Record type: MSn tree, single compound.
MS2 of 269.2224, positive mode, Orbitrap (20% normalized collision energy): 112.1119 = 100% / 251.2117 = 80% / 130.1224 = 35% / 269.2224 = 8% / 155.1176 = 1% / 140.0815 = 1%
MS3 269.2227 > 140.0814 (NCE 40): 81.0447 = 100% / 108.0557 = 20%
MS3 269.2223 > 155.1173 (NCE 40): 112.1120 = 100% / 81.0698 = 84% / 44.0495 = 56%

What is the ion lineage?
C15H29N2O2+ -(C7H14O)-> C8H15N2O+
Adduct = [M+H]+
Formula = C15H28N2O2
Smiles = C1CCCC1(O)CN(C)C(=O)NC1CCCCCC1
